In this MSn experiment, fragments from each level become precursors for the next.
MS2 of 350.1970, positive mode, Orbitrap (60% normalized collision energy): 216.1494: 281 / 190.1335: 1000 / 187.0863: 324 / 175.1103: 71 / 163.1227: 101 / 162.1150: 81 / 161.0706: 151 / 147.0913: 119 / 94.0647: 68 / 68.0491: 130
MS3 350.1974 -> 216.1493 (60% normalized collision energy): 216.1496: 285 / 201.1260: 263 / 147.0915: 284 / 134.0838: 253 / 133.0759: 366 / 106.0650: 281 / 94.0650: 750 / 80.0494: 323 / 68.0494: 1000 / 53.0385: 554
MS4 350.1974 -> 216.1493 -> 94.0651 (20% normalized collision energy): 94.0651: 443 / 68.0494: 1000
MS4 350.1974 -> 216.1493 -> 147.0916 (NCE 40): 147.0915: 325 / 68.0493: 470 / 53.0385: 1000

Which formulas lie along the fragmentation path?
C20H24N5O+ -(C7H6N2O)-> C13H18N3+ -(C4H7N)-> C9H11N2+
{"adduct": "[M+H]+", "formula": "C20H23N5O", "smiles": "C1CC1c1nc(CC)cc(N2CCN(c3nc4ccccc4o3)CC2)n1"}
